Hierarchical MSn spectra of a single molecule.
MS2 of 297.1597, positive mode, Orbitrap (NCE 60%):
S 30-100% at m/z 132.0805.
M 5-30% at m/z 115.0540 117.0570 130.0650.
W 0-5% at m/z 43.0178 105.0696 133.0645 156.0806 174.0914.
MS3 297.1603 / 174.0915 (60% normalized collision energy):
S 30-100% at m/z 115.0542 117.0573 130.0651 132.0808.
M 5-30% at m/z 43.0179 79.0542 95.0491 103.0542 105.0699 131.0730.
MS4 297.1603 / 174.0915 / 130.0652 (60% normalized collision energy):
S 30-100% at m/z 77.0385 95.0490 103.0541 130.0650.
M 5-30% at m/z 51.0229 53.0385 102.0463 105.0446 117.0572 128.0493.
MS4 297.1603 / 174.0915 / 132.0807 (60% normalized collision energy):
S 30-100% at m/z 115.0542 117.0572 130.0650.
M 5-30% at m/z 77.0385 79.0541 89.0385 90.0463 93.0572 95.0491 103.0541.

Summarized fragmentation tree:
C18H21N2O2+, minus C7H9NO gives C11H12NO+, minus C2H4O gives C9H8N+
C18H21N2O2+, minus C7H9NO gives C11H12NO+, minus C2H2O gives C9H10N+
Ion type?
[M+H]+
Proposed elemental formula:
C18H20N2O2
SMILES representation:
C(NC1CCN(C(C)=O)c2ccccc21)c1cccc(O)c1
